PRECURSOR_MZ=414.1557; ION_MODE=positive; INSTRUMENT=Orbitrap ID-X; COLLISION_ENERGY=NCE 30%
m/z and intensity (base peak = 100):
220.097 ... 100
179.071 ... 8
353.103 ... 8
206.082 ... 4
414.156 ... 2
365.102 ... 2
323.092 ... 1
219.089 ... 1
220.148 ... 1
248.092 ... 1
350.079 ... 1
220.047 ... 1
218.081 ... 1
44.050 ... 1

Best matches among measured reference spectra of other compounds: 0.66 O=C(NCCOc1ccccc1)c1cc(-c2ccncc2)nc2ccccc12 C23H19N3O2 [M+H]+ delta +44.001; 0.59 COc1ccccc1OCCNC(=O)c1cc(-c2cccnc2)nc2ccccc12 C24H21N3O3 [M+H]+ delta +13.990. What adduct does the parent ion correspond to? [M+H]+. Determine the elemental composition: C22H23NO7. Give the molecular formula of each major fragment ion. 353.103 C20H17O6+; 220.097 C12H14NO3+; 179.071 C10H11O3+. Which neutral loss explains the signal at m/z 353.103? C2H7NO. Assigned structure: COc1ccc2c(c1OC)C(=O)OC2C1c2c(cc3c(c2OC)OCO3)CCN1C. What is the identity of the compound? noscapine. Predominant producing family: Papaveraceae.
